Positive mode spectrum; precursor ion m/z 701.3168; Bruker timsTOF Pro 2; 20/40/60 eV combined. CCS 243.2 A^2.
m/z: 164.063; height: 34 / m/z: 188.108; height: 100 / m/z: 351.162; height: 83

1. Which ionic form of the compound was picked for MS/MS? [2M+H]+
2. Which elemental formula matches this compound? C20H19FN4O
3. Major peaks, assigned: 351.162 C20H20FN4O+
